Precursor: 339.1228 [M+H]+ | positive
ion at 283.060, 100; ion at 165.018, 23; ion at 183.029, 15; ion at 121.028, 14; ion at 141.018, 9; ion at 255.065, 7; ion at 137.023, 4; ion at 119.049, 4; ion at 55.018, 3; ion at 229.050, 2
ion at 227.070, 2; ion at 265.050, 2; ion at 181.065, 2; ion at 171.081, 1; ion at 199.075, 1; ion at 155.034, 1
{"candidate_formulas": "C20H18O5 (+0.3 ppm), C10H16F2N6O5 (+1.5 ppm), C14H24Cl2N2O3 (-2.6 ppm), C8H21F3N6OS2 (-4.5 ppm), C13H20F6OS (+4.8 ppm); 38 CHNOPSFCl formulas within 5 ppm", "formula": "C20H18O5", "neutral_losses": "C4H8 (butene) to 283.060", "class": "Isoflavonoids", "np_class": "Shikimates and Phenylpropanoids; Isoflavonoids", "smiles": "CC(C)=CCc1c(O)cc2occ(-c3ccc(O)cc3)c(=O)c2c1O", "name": "Wighteone", "reported_from": "Lupinus albus, Erythrina suberosa, Erythrina variegata, Maclura cochinchinensis and 23 more", "instrument": "Orbitrap ID-X", "collision_energy": "60% (normalized)"}
